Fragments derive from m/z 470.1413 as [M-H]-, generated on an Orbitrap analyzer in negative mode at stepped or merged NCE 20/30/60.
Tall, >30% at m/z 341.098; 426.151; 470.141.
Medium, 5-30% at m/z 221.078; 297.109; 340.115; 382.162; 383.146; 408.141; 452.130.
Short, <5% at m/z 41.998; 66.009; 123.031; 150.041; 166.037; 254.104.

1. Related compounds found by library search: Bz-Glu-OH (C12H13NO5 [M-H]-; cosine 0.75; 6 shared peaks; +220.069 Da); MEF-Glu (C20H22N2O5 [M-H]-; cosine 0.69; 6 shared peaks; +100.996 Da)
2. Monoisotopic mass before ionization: 471.1502
3. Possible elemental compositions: C24H21N7O2S (+1.8 ppm), C20H21N7O7 (-3.5 ppm), C16H30F4NO6PS (+3.9 ppm); 142 CHNOPSFCl formulas within 5 ppm
4. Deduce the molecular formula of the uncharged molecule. C20H21N7O7
5. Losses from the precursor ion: H2O (water) to 452.130; CO2 (carbon dioxide) to 426.151; C5H7NO3 (pyroglutamic acid) to 341.098
6. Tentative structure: Nc1nc(=O)c2c([nH]1)NCC1CN(c3ccc(C(=O)NC(CCC(=O)O)C(=O)O)cc3)C(=O)N21
